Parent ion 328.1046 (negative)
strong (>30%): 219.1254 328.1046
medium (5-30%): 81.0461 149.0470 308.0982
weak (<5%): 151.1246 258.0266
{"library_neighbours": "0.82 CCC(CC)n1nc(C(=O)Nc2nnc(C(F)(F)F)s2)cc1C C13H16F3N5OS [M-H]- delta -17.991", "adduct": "[M-H]-", "neutral_mass": "329.1122", "formula": "C13H17F2N5OS", "fragments": "308.0982 C13H15FN5OS-, 81.0461 C4H5N2-", "groups": "amide, pyrazole", "smiles": "CCC(CC)n1nc(C(=O)Nc2nnc(C(F)F)s2)cc1C", "instrument": "Bruker timsTOF Pro 2", "collision_energy": "stepped 20/40/60 eV", "ccs": "183.1"}
